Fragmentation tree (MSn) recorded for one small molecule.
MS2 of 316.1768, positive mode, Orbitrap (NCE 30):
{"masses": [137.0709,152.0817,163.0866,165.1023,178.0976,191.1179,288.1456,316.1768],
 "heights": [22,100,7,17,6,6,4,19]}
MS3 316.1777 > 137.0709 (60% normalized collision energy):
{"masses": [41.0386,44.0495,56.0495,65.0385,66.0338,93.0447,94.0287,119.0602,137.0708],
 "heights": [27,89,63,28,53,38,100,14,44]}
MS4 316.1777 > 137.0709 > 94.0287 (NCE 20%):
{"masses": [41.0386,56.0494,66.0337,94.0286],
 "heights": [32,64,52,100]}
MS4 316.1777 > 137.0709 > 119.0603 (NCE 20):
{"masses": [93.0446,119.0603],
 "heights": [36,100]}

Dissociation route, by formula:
C16H22N5O2+ -(C9H13N3O)-> C7H9N2O+ -(C2H5N)-> C5H4NO+
C16H22N5O2+ -(C9H13N3O)-> C7H9N2O+ -(H2O)-> C7H7N2+
ADDUCT	[M+H]+
FORMULA	C16H21N5O2
SMILES	c1cnc(N2CCN(c3cccc(OCC)n3)CC2)nc1OC
